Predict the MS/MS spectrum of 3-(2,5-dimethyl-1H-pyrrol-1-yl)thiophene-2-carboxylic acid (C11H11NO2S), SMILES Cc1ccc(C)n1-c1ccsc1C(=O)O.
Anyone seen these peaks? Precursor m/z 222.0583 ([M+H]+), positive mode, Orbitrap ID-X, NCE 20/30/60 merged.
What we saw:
91.0543 8
134.0185 6
160.0216 20 C9H6NS+
161.0293 9 C9H7NS+
176.0530 39 C10H10NS+
189.0243 36 C10H7NOS+
204.0479 100 C11H10NOS+
222.0587 44 C11H12NO2S+
